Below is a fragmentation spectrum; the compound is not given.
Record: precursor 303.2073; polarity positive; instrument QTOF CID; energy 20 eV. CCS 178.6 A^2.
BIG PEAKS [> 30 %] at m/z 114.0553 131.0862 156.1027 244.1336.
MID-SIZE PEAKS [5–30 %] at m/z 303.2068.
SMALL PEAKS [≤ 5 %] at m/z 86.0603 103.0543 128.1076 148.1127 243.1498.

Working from [M+H]+: M = 303.2073 - 1.0073 = 302.2000 Da.
The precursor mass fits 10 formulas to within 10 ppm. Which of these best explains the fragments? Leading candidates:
C11H26N8S -0.3 ppm, 61%
C15H27FN2O3 -1.8 ppm, 54%
C18H26N2O2 +2.0 ppm, 100%
C15H30N2O2S -9.2 ppm, 54%
m/z 114.0553 fits C18H26N2O2 (as C5H8NO2+) and rules out C11H26N8S.
Most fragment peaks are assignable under C18H26N2O2, so it is kept (+2.0 ppm, RDBE 7).
Fragment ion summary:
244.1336 C15H18NO2+, loss of C3H9N
156.1027 C8H14NO2+, loss of C10H13N
131.0862 C10H11+, loss of C8H16N2O2
128.1076 C7H14NO+, loss of C11H13NO
114.0553 C5H8NO2+, loss of C13H19N
Q: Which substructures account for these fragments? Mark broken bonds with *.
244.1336 *C(=O)CCCC(=O)NCC1(c2ccccc2)CC1
156.1027 *C(=O)CCCC(=O)NC(C)C
131.0862 *CC1(c2ccccc2)CC1
128.1076 *CCCC(=O)NC(C)C
The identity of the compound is N(C(=O)CCCC(=O)NCC1(c2ccccc2)CC1)C(C)C, formula C18H26N2O2.
Heads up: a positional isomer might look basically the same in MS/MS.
